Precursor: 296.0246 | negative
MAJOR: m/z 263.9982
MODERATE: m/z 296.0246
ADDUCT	[M-H]-
NEUTRAL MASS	297.0316
FORMULA	C12H9ClFN3O3
PRECURSOR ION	C12H8ClFN3O3-
FRAGMENTS	263.9982 C11H4ClFN3O2-
SMILES	COC(=O)c1[nH]ncc1NC(=O)c1ccc(F)c(Cl)c1
INSTRUMENT	Orbitrap ID-X
COLLISION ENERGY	20% (normalized)
